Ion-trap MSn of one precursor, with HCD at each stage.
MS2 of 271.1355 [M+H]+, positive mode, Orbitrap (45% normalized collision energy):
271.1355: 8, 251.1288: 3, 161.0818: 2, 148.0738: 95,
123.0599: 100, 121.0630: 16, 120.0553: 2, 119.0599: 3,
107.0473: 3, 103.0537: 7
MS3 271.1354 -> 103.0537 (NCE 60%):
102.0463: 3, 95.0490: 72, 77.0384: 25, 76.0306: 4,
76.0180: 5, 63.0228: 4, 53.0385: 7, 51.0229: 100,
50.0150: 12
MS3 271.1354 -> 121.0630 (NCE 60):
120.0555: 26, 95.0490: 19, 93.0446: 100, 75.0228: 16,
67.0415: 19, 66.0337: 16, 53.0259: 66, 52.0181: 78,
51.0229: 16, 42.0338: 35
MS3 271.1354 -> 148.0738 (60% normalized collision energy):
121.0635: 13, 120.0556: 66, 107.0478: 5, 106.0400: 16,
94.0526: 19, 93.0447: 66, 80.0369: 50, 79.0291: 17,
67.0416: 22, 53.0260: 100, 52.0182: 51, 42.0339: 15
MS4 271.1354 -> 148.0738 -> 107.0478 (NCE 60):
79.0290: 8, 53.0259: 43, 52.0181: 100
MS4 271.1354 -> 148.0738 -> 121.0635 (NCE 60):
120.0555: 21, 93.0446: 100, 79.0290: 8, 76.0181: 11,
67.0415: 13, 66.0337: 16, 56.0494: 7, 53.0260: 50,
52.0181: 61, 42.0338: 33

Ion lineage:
C15H16FN4+ -(C7H9FN4)-> C8H7+
C15H16FN4+ -(C8H8F)-> C7H8N4+ -(C2H3N)-> C5H5N3+
C15H16FN4+ -(C8H8F)-> C7H8N4+ -(CHN)-> C6H7N3+
FORMULA: C15H15FN4
SMILES: Cc1ccc(F)c(CNc2cnc3n[nH]c(C)c3c2)c1
